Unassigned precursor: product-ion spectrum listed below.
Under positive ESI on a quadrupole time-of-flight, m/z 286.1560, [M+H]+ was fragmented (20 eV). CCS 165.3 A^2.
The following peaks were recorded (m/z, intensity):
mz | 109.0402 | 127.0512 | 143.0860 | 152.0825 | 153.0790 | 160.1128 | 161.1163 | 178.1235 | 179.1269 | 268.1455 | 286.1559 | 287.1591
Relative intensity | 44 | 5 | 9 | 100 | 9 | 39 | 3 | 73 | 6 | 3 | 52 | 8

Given [M+H]+, one obtains M = 286.1560 - 1.0073 = 285.1487 Da.
A 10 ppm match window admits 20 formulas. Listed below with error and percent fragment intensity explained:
C13H20FN3O3 -0.5 ppm, 92%
C16H19N3O2 +3.5 ppm, 94%
C13H23N3O2S -8.3 ppm, 90%
Scoring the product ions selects C16H19N3O2 (mass error +3.5 ppm, RDBE 9).
Can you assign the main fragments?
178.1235 C11H16NO+, loss of C5H4N2O
160.1128 C11H14N+, loss of C5H6N2O2
152.0825 C7H10N3O+, loss of C9H10O
143.0860 C11H11+, loss of C5H9N3O2
109.0402 C5H5N2O+, loss of C11H15NO
Answer: 2-methyl-4-(5-methyl-1H-imidazole-4-carbonyl)-2-phenylmorpholine; C16H19N3O2; Cc1[nH]cnc1C(=O)N1CCOC(C)(c2ccccc2)C1
